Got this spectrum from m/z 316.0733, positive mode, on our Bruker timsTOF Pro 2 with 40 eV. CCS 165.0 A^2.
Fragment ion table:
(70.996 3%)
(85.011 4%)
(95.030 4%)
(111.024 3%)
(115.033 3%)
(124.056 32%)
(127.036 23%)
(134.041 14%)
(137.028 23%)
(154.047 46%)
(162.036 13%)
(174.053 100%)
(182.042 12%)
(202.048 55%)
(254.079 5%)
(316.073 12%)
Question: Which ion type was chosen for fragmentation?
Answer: [M+H]+
Question: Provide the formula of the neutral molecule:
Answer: C13H12F3N3OS
Question: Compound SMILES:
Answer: CCc1nnsc1C(=O)N(CC(F)F)c1ccc(F)cc1
